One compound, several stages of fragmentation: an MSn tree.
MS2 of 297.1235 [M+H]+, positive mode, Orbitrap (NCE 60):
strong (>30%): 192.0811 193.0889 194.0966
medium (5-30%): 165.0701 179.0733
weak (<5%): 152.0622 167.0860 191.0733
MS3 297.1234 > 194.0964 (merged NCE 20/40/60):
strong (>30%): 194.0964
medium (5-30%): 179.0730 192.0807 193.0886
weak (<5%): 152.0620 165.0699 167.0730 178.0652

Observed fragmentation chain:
C17H17N2O3+ -(C3H5NO3)-> C14H12N+
formula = C17H16N2O3
name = Eslicarbazepine acetate
smiles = c1ccc2c(c1)C(OC(C)=O)Cc1ccccc1N2C(N)=O
